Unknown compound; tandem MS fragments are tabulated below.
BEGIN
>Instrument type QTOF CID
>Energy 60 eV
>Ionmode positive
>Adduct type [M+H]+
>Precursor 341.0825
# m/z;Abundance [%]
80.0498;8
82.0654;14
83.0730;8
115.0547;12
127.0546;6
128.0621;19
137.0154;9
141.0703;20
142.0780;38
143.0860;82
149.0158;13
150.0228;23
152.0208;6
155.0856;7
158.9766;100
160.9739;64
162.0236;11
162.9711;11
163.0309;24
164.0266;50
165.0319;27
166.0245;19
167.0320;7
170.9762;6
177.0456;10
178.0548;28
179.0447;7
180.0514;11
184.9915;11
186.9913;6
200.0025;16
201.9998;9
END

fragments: 178.0548 C11H11Cl+, 163.0309 C10H8Cl+, 150.0228 C9H7Cl+, 143.0860 C11H11+, 142.0780 C11H10+, 141.0703 C11H9+, 128.0621 C10H8+, 82.0654 C5H8N+
formula: C16H18Cl2N2O2
groups: amide, benzene ring, aryl chloride
name: N-(2-{4-[(2,5-dichlorophenyl)methylidene]piperidin-1-yl}-2-oxoethyl)acetamide
smiles: CC(=O)NCC(=O)N1CCC(=Cc2cc(Cl)ccc2Cl)CC1
